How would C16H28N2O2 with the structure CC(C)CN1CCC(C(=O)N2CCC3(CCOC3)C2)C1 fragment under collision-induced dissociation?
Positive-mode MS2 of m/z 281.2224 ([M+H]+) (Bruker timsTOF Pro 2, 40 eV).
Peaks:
strong (>30%): 154.123
medium (5-30%): 70.065 98.060 126.128 128.107 196.133 279.208 281.222
CCS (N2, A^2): 172.5
